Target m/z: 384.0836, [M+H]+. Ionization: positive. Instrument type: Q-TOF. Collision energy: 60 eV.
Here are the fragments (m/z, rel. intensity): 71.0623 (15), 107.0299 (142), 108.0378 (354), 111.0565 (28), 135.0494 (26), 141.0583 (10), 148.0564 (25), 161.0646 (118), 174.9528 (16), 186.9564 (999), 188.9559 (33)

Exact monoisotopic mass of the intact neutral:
383.0757
Assign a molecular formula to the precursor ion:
C15H20BrFN5O+
Identify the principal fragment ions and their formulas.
186.9564 C7H5BrF+; 108.0378 C7H5F+; 107.0299 C7H4F+
Which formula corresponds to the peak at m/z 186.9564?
C7H5BrF+
Which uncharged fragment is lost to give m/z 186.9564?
C8H15N5O
Based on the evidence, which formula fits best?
C15H19BrFN5O
IHD?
8
Structural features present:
amide; primary amine; benzene ring; aryl fluoride; aryl bromide
SMILES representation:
CC(C)N(Cc1cc(Br)ccc1F)C(=O)c1cn(CCN)nn1
